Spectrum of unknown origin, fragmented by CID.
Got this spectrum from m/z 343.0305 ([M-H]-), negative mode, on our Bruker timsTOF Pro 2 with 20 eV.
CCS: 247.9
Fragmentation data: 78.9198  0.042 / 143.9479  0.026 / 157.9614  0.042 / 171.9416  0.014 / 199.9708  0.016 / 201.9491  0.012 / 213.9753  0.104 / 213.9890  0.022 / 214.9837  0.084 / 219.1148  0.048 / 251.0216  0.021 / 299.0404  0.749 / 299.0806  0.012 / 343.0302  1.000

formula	C13H17BrN2O4
smiles	Cn1cc(Br)cc1C(=O)N(CC(=O)O)C1CCOCC1
name	2-[1-(4-bromo-1-methyl-1H-pyrrol-2-yl)-N-(oxan-4-yl)formamido]acetic acid
